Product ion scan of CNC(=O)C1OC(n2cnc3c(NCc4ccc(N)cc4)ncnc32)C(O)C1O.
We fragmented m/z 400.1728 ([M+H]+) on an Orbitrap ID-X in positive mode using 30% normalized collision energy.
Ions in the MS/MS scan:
- Tall [30-100%]: 106.065 [C7H8N+]	136.062 [C5H6N5+]	295.116 [C11H15N6O4+]
- Medium [5-30%]: 85.028 [C4H5O2+]	241.120 [C12H13N6+]	264.074 [C10H10N5O4+]
- Short [0-5%]: 148.062 [C6H6N5+]	160.061 [C6H10NO4+]	236.079 [C9H10N5O3+]	400.175 [C18H22N7O4+]
